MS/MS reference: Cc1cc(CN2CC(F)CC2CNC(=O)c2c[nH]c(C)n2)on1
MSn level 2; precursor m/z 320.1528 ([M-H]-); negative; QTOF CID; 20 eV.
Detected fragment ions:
**+++ over 30%** 205.1095 [C10H13N4O-] 225.1159 [C10H14FN4O-] 259.1203 [C13H15N4O2-] 320.1535 [C15H19FN5O2-]
**++ 5 to 30%** 124.0511 [C5H6N3O-] 279.1265 300.1473 [C15H18N5O2-]
**+ up to 5%** 81.0460 [C4H5N2-] 217.1095 [C11H13N4O-]
CCS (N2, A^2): 174.5
